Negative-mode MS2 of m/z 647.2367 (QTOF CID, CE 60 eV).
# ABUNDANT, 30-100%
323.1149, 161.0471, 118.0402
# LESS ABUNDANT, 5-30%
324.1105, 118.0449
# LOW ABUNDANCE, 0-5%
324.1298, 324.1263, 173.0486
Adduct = [2M-H]-
Formula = C17H16N4O3
Smiles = c1ccccc1CC(CNC(=O)c1ccc2[nH]nnc2c1)C(=O)O
Name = 3-[(1H-1,2,3-benzotriazol-5-yl)formamido]-2-benzylpropanoic acid
